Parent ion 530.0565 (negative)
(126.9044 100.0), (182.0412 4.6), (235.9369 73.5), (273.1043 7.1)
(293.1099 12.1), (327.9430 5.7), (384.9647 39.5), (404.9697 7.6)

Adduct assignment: [M-H]-
Provide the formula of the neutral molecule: C21H21F3IN3O2
Which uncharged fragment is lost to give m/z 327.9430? C9H15FN2O2
Compound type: Benzenoids > Benzene and substituted derivatives > Benzoic acids and derivatives
Notes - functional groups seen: amide, alcohol, secondary amine, aniline nitrogen, benzene ring, piperidine, aryl fluoride
Output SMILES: O=C(c1ccc(F)c(F)c1Nc1ccc(I)cc1F)N1CC(O)(C2CCCCN2)C1
Any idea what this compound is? Cobimetinib
MS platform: Orbitrap ID-X
CE: 30% (normalized)
